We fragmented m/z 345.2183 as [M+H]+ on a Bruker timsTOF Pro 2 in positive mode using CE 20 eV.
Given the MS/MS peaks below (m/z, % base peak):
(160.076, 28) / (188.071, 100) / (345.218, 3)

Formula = C20H28N2O3
Smiles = CC(C)C1OCCCC1CNC(=O)CN1CCc2ccccc2C1=O
